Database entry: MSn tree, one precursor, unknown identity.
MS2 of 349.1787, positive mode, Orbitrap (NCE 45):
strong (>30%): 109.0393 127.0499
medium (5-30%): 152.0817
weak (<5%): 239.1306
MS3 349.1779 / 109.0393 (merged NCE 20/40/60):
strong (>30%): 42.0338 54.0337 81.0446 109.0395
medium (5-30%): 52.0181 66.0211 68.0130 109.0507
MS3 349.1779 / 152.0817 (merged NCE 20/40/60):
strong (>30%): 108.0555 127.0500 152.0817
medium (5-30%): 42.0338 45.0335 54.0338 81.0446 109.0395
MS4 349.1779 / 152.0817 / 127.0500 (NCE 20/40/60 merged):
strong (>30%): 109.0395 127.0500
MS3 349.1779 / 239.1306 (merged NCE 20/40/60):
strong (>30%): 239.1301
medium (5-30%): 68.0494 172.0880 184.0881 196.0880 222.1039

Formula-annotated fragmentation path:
C16H22FN6O2+, minus C11H17FN4O gives C5H5N2O+
C16H22FN6O2+, minus C9H12FN3O gives C7H10N3O+
C16H22FN6O2+, minus C5H6N2O gives C11H16FN4O+
{"adduct": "[M+H]+", "formula": "C16H21FN6O2", "smiles": "CC(C)c1nc(N2CCN(C(=O)c3cn(C)cn3)CC2)[nH]c(=O)c1F"}
